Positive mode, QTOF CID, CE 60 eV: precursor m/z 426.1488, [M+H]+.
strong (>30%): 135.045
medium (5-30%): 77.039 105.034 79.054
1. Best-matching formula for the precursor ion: C22H24N3O4S+
2. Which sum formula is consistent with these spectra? C22H23N3O4S
3. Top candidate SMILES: O=C(Cn1cnc2sccc2c1=O)N(Cc1ccc2c(c1)OCO2)C1CCCCC1
